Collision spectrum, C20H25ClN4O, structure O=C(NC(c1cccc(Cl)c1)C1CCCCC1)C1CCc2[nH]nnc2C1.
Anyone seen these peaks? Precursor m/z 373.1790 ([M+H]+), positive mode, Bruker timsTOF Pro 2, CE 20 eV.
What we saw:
low (0-5%) | 151.031 [C9H8Cl+]; 122.060; 81.070 [C6H9+]
mid (5-30%) | 139.031 [C8H8Cl+]; 207.094 [C13H16Cl+]; 345.173; 167.093 [C7H11N4O+]; 94.066; 96.082; 95.086 [C7H11+]
high (30-100%) | 373.179 [C20H26ClN4O+]; 139.087; 125.016 [C7H6Cl+]
CCS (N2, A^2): 193.2
